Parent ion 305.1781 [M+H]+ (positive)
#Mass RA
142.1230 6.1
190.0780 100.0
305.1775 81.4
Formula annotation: C16H21FN4O. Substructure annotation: tertiary amine, benzene ring, morpholine, pyrimidine, aryl fluoride. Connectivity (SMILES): CC1(C)COCCN1CCNc1ncnc2ccc(F)cc12. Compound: N-[2-(3,3-dimethylmorpholin-4-yl)ethyl]-6-fluoroquinazolin-4-amine. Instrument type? Bruker timsTOF Pro 2. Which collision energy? 20 eV. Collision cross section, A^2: 168.1.
